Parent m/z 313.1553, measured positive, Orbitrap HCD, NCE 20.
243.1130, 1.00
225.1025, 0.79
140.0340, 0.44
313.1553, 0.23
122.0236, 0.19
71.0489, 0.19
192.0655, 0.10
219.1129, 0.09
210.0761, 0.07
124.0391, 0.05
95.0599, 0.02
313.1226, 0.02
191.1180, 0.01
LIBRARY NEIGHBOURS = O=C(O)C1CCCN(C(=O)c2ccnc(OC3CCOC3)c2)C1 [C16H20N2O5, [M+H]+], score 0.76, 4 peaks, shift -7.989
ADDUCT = [M+H]+
CANDIDATE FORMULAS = C11H26ClN4O2P (-0.5 ppm), C15H21FN2O4 (-1.6 ppm), C18H20N2O3 (+2.0 ppm), C15H24ClF3O (+4.0 ppm), C13H21ClN6O (+4.8 ppm); 18 CHNOPSFCl formulas within 5 ppm
FORMULA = C18H20N2O3
SMILES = Cc1ccc(NC(=O)c2cccnc2OC2CCOC2)cc1C
